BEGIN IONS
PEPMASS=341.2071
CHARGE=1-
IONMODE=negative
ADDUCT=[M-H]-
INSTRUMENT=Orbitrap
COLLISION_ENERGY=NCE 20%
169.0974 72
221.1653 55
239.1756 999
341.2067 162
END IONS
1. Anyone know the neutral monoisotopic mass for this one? 342.2155
2. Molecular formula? C17H30N2O5
3. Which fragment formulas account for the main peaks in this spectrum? 239.1756 C13H23N2O2-; 221.1653 C13H21N2O-; 169.0974 C8H13N2O2-
4. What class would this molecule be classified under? Organoheterocyclic compounds > Epoxides > Oxirane carboxylic acids and derivatives
5. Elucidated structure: CCOC(=O)C1OC1C(=O)NC(CC(C)C)C(=O)NCCC(C)C
6. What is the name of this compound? Aloxistatin
